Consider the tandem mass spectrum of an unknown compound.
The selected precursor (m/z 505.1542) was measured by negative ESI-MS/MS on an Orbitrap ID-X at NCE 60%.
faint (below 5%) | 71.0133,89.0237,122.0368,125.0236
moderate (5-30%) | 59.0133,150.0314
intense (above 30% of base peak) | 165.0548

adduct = [M+HCOO]-
formula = C20H28O12
smiles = COc1ccc(C(C)=O)c(OC2OC(COC3OCC(O)(CO)C3O)C(O)C(O)C2O)c1
name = Apiopaeonoside
reported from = Paeonia suffruticosa
